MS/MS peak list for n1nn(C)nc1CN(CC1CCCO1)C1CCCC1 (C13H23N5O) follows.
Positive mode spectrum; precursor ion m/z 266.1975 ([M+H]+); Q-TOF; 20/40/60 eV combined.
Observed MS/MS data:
67.0552 3, 69.0457 2, 70.0661 8, 84.0816 5, 85.0517 12, 85.0656 27, 102.0920 22, 114.0780 9, 114.0918 17, 168.1390 4, 170.1546 72, 182.1542 32, 198.1356 79, 238.1922 3, 266.1983 100
